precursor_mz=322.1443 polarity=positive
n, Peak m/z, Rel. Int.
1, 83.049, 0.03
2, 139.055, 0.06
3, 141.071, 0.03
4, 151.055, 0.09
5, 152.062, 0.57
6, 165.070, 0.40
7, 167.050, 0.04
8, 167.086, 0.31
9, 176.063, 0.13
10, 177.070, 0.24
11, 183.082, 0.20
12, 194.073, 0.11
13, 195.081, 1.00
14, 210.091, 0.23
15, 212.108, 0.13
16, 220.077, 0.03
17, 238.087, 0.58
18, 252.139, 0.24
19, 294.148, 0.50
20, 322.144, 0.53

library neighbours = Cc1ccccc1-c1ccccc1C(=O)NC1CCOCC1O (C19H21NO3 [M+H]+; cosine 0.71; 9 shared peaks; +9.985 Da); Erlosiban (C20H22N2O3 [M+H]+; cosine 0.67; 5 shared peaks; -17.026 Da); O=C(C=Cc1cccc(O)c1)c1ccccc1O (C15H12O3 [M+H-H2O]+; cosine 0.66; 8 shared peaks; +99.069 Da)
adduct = [M+H-H2O]+
neutral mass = 339.1471
candidate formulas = C20H21NO4 (+1.6 ppm), C12H25N3O6S (+3.5 ppm), C14H30NO2PS2 (+6.0 ppm), C13H18FN7O3 (+6.1 ppm); 47 CHNOPSFCl formulas within 10 ppm
formula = C20H21NO4
precursor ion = C20H20NO3+
fragments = 294.148 C19H20NO2+; 252.139 C17H18NO+; 238.087 C15H12NO2+; 195.081 C14H11O+; 177.070 C14H9+; 167.086 C13H11+; 165.070 C13H9+; 152.062 C12H8+
smiles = C1Cc2cc(-c3cccc(NC(=O)CC(C)(C)C(=O)O)c3)ccc2O1
instrument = Bruker timsTOF Pro 2
collision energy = stepped 20/40/60 eV
ccs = 186.6
